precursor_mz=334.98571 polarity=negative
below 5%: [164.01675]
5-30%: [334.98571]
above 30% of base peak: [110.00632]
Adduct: [M-H]-
Formula: C14H13BrN2OS
Fragments: 110.00632 C5H4NS-
Smiles: O=C(CCSc1ccccn1)Nc1ccc(Br)cc1
Name: N-(4-bromophenyl)-3-(2-pyridinylsulfanyl)propanamide
Instrument: Orbitrap ID-X
Collision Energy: NCE 15/20/60 merged
